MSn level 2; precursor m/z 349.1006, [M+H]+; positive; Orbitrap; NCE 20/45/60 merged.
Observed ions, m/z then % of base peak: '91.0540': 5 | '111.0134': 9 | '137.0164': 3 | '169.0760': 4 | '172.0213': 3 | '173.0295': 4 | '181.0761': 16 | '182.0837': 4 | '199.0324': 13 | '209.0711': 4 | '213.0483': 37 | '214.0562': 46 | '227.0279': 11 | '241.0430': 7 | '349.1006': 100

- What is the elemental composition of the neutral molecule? C20H16N2O2S
- Structure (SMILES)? Cc1ccc(OC(=O)c2cc3c(C)nn(-c4ccccc4)c3s2)cc1
